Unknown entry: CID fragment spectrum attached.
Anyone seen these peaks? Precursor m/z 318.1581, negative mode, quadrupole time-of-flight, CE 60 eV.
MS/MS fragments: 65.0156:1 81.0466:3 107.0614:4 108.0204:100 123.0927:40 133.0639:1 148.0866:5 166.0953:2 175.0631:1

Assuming [M-H]-, what neutral mass results? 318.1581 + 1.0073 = 319.1654 Da.
Elemental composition C15H21N5O3 (+2.9 ppm, RDBE 8), picked from 21 formulas within 10 ppm.
Proposed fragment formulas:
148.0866 C8H10N3-, loss of C7H10N2O3
123.0927 C7H11N2-, loss of C8H9N3O3
108.0204 C4H2N3O-, loss of C11H18N2O2
107.0614 C6H7N2-, loss of C9H13N3O3
Substructures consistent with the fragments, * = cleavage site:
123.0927 *c1cc(C(C)(C)C)n[nH]1
So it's CC(C)(C)c1cc(C(=O)Nc2ccn(C(C)(C)C(=O)O)n2)[nH]n1, which fits C15H21N5O3.
